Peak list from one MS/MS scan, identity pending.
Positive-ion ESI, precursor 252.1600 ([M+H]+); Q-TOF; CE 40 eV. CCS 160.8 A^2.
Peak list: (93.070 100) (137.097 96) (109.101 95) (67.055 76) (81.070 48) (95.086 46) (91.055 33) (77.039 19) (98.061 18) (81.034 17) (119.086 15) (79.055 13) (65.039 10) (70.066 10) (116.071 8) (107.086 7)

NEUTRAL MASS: 251.1521
PRECURSOR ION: C14H22NO3+
FRAGMENTS: 137.097 C9H13O+, 109.101 C8H13+, 93.070 C7H9+, 81.070 C6H9+, 67.055 C5H7+
FORMULA: C14H21NO3
RDBE: 5
GROUPS: carboxylic acid, amide, pyrrolidine
SMILES: C1CC(C(=O)O)CN1C(=O)C=C1CCC(C)CC1
